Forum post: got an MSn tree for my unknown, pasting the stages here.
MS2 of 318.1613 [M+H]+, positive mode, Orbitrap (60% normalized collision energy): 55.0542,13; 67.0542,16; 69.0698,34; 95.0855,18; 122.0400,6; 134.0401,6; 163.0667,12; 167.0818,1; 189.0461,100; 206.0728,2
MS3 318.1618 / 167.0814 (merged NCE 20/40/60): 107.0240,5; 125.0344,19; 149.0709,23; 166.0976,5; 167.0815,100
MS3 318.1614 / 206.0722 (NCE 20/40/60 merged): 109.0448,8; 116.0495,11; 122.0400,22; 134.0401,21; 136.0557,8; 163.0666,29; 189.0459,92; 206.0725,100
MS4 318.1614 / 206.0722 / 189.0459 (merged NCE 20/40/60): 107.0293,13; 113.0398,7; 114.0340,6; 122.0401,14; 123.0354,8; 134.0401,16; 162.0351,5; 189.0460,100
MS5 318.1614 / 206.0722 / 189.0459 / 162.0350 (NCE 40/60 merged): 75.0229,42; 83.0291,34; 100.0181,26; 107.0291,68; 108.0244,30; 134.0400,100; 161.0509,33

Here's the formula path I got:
C17H21FN3O2+, minus C7H12O gives C10H9FN3O+, minus H3N gives C10H6FN2O+, minus CHN gives C9H5FNO+
Formula	C17H20FN3O2
Smiles	CC1(C)CC(NC(=O)c2cnn(-c3ccccc3F)c2)CCO1
